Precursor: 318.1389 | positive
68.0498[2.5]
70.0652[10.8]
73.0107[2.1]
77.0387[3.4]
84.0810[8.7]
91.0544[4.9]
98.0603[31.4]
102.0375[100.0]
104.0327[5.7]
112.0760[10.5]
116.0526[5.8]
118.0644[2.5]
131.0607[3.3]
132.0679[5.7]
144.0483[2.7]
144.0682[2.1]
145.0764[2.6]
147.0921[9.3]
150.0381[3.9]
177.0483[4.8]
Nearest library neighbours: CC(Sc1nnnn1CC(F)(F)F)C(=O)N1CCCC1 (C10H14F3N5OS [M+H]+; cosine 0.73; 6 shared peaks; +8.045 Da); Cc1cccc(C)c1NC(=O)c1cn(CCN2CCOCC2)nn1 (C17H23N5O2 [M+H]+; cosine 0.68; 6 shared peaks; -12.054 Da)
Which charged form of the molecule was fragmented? [M+H]+
Proposed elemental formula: C15H19N5OS
Major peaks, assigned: 116.0526 C5H10NS+; 112.0760 C6H10NO+; 102.0375 C4H8NS+; 98.0603 C5H8NO+; 91.0544 C7H7+; 84.0810 C5H10N+; 77.0387 C6H5+; 70.0652 C4H8N+
Any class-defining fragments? 77.0387 = phenyl; 70.0652 = pyrrolinium (proline/pyrrolidine immonium)
Propose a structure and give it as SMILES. C(Sc1nnnn1-c1ccc(C)c(C)c1)C(=O)N1CCCC1
Instrument: Bruker timsTOF Pro 2
Energy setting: 60 eV
Collision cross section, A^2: 177.5
